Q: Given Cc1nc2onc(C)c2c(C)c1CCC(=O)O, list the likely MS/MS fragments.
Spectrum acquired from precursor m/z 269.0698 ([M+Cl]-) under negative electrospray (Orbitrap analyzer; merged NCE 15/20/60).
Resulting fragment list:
STRONG: m/z 233.093 [C12H13N2O3-]
MEDIUM: m/z 41.998	159.057	173.072 [C10H9N2O-]	215.082 [C12H11N2O2-]
WEAK: m/z 189.103 [C11H13N2O-]
